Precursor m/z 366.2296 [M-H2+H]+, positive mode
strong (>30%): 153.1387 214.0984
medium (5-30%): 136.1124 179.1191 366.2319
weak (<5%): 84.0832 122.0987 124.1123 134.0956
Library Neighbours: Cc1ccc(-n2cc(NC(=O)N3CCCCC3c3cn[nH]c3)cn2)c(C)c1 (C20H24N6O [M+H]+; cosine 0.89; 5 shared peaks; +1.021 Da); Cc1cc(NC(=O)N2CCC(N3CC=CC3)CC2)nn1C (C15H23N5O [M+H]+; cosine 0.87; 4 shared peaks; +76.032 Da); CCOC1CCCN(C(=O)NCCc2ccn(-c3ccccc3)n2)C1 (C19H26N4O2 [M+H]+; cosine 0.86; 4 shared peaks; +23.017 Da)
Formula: C21H29N5O
Groups: secondary amine, urea, benzene ring, piperidine, pyrrolidine, pyrazole
Smiles: Cc1ccc(-n2cc(NC(=O)N3CCC(C4CCNC4)CC3)cn2)c(C)c1
Instrument: Bruker timsTOF Pro 2
Collision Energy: 20 eV
Ccs: 203.7
